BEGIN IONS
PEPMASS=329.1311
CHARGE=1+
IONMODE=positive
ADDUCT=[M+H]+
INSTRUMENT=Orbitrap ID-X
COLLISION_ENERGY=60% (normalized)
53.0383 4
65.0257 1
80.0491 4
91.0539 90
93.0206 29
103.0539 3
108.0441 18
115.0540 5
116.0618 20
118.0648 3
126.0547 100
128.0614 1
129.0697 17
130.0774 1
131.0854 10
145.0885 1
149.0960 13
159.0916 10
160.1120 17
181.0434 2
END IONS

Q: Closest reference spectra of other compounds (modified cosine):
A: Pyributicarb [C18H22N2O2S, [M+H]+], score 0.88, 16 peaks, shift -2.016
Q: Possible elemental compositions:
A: C18H20N2O2S (-2.2 ppm), C9H19F2N6O3P (+4.2 ppm), C12H25ClN2O4S (+4.5 ppm); 28 CHNOPSFCl formulas within 5 ppm
Q: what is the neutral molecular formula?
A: C18H20N2O2S
Q: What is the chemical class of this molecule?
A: Benzenoids / Tetralins
Q: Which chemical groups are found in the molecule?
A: methoxy, benzene ring, pyridine
Q: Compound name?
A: Liranaftate
Q: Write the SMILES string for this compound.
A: c1ccc(N(C)C(=S)Oc2ccc3c(c2)CCCC3)nc1OC
